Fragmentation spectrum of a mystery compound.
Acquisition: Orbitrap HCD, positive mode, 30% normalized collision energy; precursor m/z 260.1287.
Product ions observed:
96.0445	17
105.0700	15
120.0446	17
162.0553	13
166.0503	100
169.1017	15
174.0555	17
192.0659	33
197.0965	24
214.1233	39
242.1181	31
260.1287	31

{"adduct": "[M+H-H2O]+", "precursor_ion": "C15H18NO3+", "fragments": "242.1181 C15H16NO2+, 214.1233 C14H16NO+, 197.0965 C14H13O+, 192.0659 C10H10NO3+, 174.0555 C10H8NO2+, 166.0503 C8H8NO3+, 120.0446 C7H6NO+, 96.0445 C5H6NO+", "neutral_losses": "H2O (water) to 242.1181; CH2O2 (formic acid (or H2O + CO)) to 214.1233; C5H8 (isoprene (C5H8)) to 192.0659", "formula": "C15H19NO4", "smiles": "CC(=CC(=O)CC12C(=O)OC3(C)CCC1CC32)C(N)=O", "name": "Pinthunamide"}
